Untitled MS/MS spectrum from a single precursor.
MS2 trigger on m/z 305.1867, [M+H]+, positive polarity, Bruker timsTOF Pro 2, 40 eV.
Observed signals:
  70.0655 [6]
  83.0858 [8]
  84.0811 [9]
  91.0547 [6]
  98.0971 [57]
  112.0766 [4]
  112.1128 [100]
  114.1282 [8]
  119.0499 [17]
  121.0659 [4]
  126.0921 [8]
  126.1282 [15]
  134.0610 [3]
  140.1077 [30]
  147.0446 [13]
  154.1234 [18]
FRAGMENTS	154.1234 C9H16NO+, 140.1077 C8H14NO+, 119.0499 C8H7O+, 112.1128 C7H14N+, 98.0971 C6H12N+
FORMULA	C17H24N2O3
RDBE	7
SMILES	CC1CCCN(C(=O)COc2ccc(CC(N)=O)cc2)CC1
NAME	2-{4-[2-(4-methylazepan-1-yl)-2-oxoethoxy]phenyl}acetamide
